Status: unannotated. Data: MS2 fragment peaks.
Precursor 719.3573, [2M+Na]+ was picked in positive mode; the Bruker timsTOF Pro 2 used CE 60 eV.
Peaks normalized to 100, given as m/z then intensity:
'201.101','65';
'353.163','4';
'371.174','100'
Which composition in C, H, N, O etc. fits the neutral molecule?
C22H24N2O2
Compound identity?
3-(N-benzyl-1-{2',3'-dihydrospiro[cyclopropane-1,1'-inden]-3-yl}formamido)propanamide
Structure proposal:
NC(=O)CCN(Cc1ccccc1)C(=O)C1CC12CCc1ccccc12
